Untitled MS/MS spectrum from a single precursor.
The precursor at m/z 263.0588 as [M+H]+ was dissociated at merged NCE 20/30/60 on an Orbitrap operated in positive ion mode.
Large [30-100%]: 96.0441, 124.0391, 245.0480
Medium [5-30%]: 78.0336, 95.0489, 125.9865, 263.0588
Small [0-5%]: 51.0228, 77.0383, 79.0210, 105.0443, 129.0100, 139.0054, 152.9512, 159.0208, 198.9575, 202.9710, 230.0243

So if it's [M+H]+, the molecule itself is 263.0588 - 1.0073 = 262.0515 Da.
18 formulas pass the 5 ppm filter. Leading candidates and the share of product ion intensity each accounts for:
C9H12FN2O4P -1.3 ppm, 97%
C13H11ClN2O2 +2.4 ppm, 97%
C12H11N2O3P +3.0 ppm, 97%
Coverage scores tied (C13H11ClN2O2, C12H11N2O3P); formula set to C13H11ClN2O2 (+2.4 ppm, RDBE 9).
Identify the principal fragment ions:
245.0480 C13H10ClN2O+, loss of water (H2O)
125.9865 C6H3ClO+, loss of C7H9N2O
78.0336 C5H4N+, loss of C8H8ClNO2
Fragment-to-structure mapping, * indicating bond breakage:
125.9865 *Oc1cc(*)ccc1Cl
78.0336 *c1ccccn1
Verdict: COc1cc(NC(=O)c2ccccn2)ccc1Cl (formula C13H11ClN2O2).
Can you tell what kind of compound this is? Anilides
